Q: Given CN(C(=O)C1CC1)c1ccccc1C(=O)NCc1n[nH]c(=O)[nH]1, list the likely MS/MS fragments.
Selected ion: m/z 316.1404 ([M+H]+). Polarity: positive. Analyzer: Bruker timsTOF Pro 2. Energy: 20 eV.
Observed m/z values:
298.1312	2	C15H16N5O2+
248.1131	7	C11H14N5O2+
202.0868	100	C12H12NO2+
134.0602	10	C8H8NO+
69.0339	2	C4H5O+
